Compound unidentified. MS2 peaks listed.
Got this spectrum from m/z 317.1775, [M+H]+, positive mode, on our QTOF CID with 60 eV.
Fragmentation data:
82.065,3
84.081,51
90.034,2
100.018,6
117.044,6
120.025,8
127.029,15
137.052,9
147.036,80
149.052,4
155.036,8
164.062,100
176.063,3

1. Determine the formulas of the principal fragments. 164.062 C8H7FN3+, 149.052 C8H6FN2+, 147.036 C8H4FN2+, 127.029 C8H3N2+, 84.081 C5H10N+
2. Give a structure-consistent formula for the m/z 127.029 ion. C8H3N2+
3. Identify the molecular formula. C17H21FN4O
4. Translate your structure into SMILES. CC(C)C(=O)N1CCC(Nc2ncnc3cccc(F)c23)CC1
